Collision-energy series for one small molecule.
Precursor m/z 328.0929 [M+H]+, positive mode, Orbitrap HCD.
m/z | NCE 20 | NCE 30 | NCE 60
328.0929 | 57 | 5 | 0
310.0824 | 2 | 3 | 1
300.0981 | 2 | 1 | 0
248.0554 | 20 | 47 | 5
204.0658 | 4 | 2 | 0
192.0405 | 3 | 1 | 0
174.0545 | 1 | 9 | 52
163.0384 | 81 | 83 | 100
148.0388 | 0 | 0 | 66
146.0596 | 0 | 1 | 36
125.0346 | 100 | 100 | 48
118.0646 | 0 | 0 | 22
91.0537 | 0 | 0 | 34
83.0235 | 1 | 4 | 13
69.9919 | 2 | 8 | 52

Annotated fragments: 174.0545 C10H8NO2+; 148.0388 C8H6NO2+; 146.0596 C9H8NO+; 125.0346 C5H5N2O2+; 91.0537 C7H7+; 83.0235 C3H3N2O+
What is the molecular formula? C16H13N3O5
SMILES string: Cc1cc(NC(=O)c2cc(-c3ccc4c(c3)OCCO4)on2)no1
Name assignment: 5-(2,3-dihydro-1,4-benzodioxin-6-yl)-N-(5-methyl-1,2-oxazol-3-yl)-1,2-oxazole-3-carboxamide
